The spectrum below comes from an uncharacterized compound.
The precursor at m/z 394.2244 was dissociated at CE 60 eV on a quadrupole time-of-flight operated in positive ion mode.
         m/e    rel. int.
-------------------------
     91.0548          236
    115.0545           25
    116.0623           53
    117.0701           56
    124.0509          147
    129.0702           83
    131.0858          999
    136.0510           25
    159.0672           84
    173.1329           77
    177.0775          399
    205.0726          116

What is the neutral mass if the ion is [M+H]+? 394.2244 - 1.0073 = 393.2171 Da.
10 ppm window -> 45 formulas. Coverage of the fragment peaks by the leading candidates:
C19H28FN5O3 -1.3 ppm, 100%
C22H27N5O2 +1.6 ppm, 100%
C20H32N3O3P -2.6 ppm, 74%
C22H35NOS2 +2.8 ppm, 89%
C19H31N5O2S -6.9 ppm, 100%
Tied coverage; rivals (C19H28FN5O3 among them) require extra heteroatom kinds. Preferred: C22H27N5O2, +1.6 ppm, RDBE 12.
Fragment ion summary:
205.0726 C9H9N4O2+, loss of C13H19N
177.0775 C8H9N4O+, loss of C14H19NO
173.1329 C13H17+, loss of C9H11N5O2
159.0672 C8H7N4+, loss of C14H21NO2
131.0858 C10H11+, loss of C12H17N5O2
129.0702 C10H9+, loss of C12H19N5O2
91.0548 C7H7+, loss of C15H21N5O2; benzyl/tropylium
Match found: C22H27N5O2 / CC(C)c1ccc2c(c1)C(NC(=O)CCc1nc3c(cnn3C)c(=O)[nH]1)CCC2
